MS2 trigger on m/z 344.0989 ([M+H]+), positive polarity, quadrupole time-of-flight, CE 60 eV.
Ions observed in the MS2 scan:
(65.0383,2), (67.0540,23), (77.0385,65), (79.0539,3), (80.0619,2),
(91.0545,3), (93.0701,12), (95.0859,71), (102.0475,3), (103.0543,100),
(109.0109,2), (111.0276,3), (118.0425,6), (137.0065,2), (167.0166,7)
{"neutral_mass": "343.0912", "fragments": "103.0543 C8H7+; 95.0859 C7H11+; 93.0701 C7H9+; 77.0385 C6H5+; 67.0540 C5H7+", "diagnostic_ions": "91.0545 = benzyl/tropylium, 77.0385 = phenyl", "formula": "C15H21NO4S2", "rdbe": "6", "groups": "sulfone; secondary amine; benzene ring", "smiles": "S1(=O)(=O)CCC(C(C)NC2CS(=O)(=O)c3ccccc32)CC1"}
